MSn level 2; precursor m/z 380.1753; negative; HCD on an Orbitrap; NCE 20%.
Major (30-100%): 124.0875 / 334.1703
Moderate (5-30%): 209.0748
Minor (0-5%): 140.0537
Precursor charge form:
[M+HCOO]-
Exact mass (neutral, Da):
335.1780
Candidate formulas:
C13H23F2N5O3 (+0.6 ppm), C15H29NO5S (+1.4 ppm), C16H25N5OS (-2.6 ppm); 13 CHNOPSFCl formulas within 5 ppm
Write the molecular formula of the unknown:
C16H25N5OS
Sum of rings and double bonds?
7
Groups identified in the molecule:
urea; pyrazole; thiazole
Top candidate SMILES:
CCc1cc(NC(=O)NC(C)c2nc(C(C)(C)C)cs2)n(C)n1
Identify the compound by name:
1-[1-(4-tert-butyl-1,3-thiazol-2-yl)ethyl]-3-(3-ethyl-1-methyl-1H-pyrazol-5-yl)urea
